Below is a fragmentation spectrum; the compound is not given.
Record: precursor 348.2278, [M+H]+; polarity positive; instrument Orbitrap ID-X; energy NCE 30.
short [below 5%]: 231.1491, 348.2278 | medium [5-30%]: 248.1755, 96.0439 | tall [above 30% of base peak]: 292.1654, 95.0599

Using [M+H]+, the arithmetic 348.2278 - 1.0073 gives 347.2205 Da for M.
Candidate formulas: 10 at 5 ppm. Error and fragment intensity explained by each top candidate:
C19H29N3O3 -1.1 ppm, 100%
C14H30ClN7O +1.4 ppm, 93%
C13H30N7O2P +1.9 ppm, 100%
C12H29N9OS -3.0 ppm, 93%
C12H26FN9O2 +3.4 ppm, 100%
Tie-break: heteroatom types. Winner C19H29N3O3 (-1.1 ppm, RDBE 7); runner-up C13H30N7O2P needs more element kinds.
Formulas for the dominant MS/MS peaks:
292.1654 C15H22N3O3+, loss of butene (C4H8)
248.1755 C14H22N3O+, loss of a Boc group, as isobutene + CO2 (C5H8O2)
231.1491 C14H19N2O+, loss of C5H11NO2
96.0439 C5H6NO+, loss of C14H24N2O2
95.0599 C5H7N2+, loss of C14H23NO3
Fragment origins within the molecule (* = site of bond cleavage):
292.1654 *OC(=O)NC(C)C1CCC(C(=O)Nc2ccncc2)CC1
248.1755 *NC(C)C1CCC(C(=O)Nc2ccncc2)CC1
231.1491 *C(C)C1CCC(C(=O)Nc2ccncc2)CC1
95.0599 *Nc1ccncc1
Verdict: C(=O)(Nc1ccncc1)C1CCC(C(C)NC(=O)OC(C)(C)C)CC1 (formula C19H29N3O3).
